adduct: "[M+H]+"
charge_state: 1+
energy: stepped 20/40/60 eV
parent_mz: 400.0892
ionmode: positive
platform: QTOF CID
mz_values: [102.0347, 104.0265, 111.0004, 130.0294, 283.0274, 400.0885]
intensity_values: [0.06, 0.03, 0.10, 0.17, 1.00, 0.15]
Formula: C20H18ClN3O2S
Groups: amide; thioether; benzene ring; aryl chloride
Smiles: O=C(NC1CCSCC1)c1ccccc1-c1nc(-c2cccc(Cl)c2)no1
